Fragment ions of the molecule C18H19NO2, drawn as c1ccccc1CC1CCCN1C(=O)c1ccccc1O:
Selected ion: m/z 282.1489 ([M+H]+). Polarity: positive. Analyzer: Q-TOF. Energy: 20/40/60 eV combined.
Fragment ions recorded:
Ion m/z | Int. | label
65.0390 | 59 | C5H5+
70.0656 | 90 | C4H8N+
91.0546 | 403 | C7H7+
93.0338 | 152 | C6H5O+
117.0703 | 88 | C9H9+
121.0289 | 1000 | C7H5O2+
145.1017 | 66 | C11H13+
162.1282 | 585 | C11H16N+
282.1493 | 782 | C18H20NO2+
Ion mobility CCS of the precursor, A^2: 163.1
